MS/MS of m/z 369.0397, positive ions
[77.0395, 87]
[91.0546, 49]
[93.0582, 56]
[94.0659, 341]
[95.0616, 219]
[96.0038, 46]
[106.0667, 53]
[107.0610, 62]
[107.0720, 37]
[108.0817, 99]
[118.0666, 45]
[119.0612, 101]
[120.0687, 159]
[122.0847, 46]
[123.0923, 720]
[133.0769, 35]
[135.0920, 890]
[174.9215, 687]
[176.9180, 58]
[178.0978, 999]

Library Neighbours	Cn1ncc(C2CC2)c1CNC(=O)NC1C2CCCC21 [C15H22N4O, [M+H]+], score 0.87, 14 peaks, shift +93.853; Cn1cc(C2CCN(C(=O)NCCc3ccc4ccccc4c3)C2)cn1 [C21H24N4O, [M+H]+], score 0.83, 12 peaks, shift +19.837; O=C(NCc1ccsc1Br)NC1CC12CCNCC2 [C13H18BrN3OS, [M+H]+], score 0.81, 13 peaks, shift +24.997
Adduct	[M+H]+
Formula	C14H17BrN4OS
Fragments	178.0978 C9H12N3O+; 174.9215 C5H4BrS+; 135.0920 C8H11N2+; 123.0923 C7H11N2+; 95.0616 C5H7N2+
Smiles	Cn1ncc(C2CC2)c1CNC(=O)NCc1ccc(Br)s1
Name	1-[(5-bromothiophen-2-yl)methyl]-3-[(4-cyclopropyl-1-methyl-1H-pyrazol-5-yl)methyl]urea
Instrument	Bruker timsTOF Pro 2
Collision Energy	40 eV
Ccs	172.2
